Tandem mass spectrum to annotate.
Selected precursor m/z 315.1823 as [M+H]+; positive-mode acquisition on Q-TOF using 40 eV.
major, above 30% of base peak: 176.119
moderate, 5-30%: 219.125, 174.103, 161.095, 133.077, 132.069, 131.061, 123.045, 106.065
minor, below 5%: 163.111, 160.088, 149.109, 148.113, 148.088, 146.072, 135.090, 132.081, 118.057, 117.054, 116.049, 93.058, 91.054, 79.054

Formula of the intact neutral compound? C17H22N4O2
What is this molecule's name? 6-[1-(3,5-dimethylfuran-2-carbonyl)pyrrolidin-2-yl]-N,N-dimethylpyridazin-3-amine
Output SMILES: Cc1cc(C)c(C(=O)N2CCCC2c2ccc(N(C)C)nn2)o1
